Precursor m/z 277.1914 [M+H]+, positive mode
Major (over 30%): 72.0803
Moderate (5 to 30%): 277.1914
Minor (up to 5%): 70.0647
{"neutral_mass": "276.1838", "formula": "C16H24N2O2", "groups": "amide, tertiary amine, benzene ring", "smiles": "CN(C)CCOc1cccc(NC(=O)C2CCCC2)c1", "instrument": "Orbitrap ID-X", "collision_energy": "30% (normalized)"}
